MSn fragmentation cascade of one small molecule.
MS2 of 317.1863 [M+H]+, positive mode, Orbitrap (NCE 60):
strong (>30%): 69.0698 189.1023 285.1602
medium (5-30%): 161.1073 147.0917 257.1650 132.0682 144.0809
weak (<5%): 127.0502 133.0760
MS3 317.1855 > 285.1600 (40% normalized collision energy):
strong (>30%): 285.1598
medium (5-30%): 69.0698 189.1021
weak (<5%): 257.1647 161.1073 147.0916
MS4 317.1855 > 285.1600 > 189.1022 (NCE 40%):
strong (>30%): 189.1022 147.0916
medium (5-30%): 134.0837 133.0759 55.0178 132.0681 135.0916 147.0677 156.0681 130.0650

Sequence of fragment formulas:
C18H25N2O3+ -(CH4O)-> C17H21N2O2+ -(C6H8O)-> C11H13N2O+
formula: C18H24N2O3
smiles: C1CCCC1C(=O)Nc1ccc2c(c1)CCC(=O)N2CCOC
name: N-[1-(2-METHOXYETHYL)-2-OXO-1,2,3,4-TETRAHYDROQUINOLIN-6-YL]CYCLOPENTANECARBOXAMIDE
